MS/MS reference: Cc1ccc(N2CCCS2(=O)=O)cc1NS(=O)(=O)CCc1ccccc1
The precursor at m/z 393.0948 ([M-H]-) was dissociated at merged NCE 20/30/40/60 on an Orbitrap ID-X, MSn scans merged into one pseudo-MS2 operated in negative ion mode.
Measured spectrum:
strong (>30%): 63.9623 [O2S-] 133.0770 [C8H9N2-] 161.1083 [C10H13N2-] 225.0696 [C10H13N2O2S-]
medium (5-30%): 64.9701 [HO2S-] 289.0313 [C10H13N2O4S2-] 393.0943 [C18H21N2O4S2-]
weak (<5%): 197.0388 [C8H9N2O2S-]
